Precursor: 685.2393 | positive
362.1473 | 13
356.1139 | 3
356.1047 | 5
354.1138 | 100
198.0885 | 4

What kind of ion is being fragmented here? [2M+Na]+. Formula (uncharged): C18H21NO3S. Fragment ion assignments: 354.1138 C18H21NNaO3S+, 198.0885 C11H13NNaO+. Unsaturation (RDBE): 9. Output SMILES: CCc1ccccc1NC(=O)CCS(=O)(=O)c1ccc(C)cc1. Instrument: Bruker timsTOF Pro 2. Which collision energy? 60 eV. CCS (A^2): 263.9.
